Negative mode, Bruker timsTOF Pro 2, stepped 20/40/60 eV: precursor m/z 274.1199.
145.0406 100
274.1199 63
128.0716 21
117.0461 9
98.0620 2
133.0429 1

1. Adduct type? [M-H]-
2. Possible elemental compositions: C14H17N3O3 (+0.7 ppm), C9H20F3N3OS (-2.7 ppm), C9H18ClN7O (+3.8 ppm), C13H22ClNO3 (-6.0 ppm), C12H14FN7 (-8.3 ppm); 17 CHNOPSFCl formulas within 10 ppm
3. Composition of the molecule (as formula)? C14H17N3O3
4. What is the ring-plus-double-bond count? 8
5. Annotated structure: c12cc(CNC(=O)C3CCOC3C)ccc1[nH]c(=O)[nH]2
6. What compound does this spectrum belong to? 2-methyl-N-[(2-oxo-2,3-dihydro-1H-1,3-benzodiazol-5-yl)methyl]oxolane-3-carboxamide
